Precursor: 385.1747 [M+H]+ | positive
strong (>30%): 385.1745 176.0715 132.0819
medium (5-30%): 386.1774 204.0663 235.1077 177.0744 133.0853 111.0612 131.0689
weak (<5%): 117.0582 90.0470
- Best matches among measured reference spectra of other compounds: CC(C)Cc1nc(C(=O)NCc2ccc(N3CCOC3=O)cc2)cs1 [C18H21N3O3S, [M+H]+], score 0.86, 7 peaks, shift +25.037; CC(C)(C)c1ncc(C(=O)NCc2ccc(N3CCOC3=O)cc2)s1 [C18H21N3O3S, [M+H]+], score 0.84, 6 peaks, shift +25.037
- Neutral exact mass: 384.1661
- Suggest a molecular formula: C19H23F3N2O3
- Deduce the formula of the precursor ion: C19H24F3N2O3+
- Fragment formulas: 235.1077 C12H15N2O3+, 204.0663 C11H10NO3+
- Putative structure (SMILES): CN(C(=O)Cc1ccc(N2CCOC2=O)cc1)C1CCC(C(F)(F)F)CC1
- Instrument: Bruker timsTOF Pro 2
- Energy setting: stepped 20/40/60 eV
- Collision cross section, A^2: 197.3
